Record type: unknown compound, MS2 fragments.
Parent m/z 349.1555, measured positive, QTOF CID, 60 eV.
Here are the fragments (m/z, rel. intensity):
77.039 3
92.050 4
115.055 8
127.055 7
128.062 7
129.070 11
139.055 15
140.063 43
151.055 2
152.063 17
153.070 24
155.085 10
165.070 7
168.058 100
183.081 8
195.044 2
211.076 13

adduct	[M+H]+
formula	C21H20N2O3
smiles	COc1ccc(C(=O)Nc2nc(C)ccc2OC)cc1-c1ccccc1
